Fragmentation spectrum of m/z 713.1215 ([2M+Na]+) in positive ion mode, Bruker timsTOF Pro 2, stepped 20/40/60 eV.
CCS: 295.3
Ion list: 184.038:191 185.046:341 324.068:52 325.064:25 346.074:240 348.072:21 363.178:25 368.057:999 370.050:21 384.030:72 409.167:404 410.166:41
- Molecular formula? C17H15NO5S
- Connectivity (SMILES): O=C(O)c1cccc2c1N(S(=O)(=O)c1ccc3c(c1)CCO3)CC2
